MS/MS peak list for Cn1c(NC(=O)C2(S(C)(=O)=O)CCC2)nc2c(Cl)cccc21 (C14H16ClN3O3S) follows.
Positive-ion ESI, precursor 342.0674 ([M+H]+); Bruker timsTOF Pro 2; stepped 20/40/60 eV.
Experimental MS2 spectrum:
strong (>30%): 206.0484 208.0276 234.0796 262.0747 342.0682
medium (5-30%): 165.0217 166.0294 173.0587 180.0335 181.0402 194.0486 217.0535 218.0591 248.0589
weak (<5%): 153.0217 178.0168 191.0298 193.0038 219.0653 246.0563
